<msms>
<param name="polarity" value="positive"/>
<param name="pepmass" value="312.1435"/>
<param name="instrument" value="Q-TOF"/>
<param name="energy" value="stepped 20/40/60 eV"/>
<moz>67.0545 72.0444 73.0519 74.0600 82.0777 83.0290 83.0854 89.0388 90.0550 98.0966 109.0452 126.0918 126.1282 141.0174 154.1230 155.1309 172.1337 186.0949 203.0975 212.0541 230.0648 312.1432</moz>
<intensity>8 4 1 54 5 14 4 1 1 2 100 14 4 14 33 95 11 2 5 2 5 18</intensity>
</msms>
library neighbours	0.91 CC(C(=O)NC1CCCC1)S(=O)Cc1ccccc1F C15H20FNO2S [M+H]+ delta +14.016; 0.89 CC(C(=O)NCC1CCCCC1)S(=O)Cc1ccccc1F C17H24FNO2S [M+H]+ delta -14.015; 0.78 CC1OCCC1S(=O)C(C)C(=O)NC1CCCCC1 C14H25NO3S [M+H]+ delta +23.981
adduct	[M+H]+
formula	C16H22FNO2S
precursor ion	C16H23FNO2S+
smiles	C1CCCCC1NC(=O)C(C)S(=O)Cc1cccc(F)c1
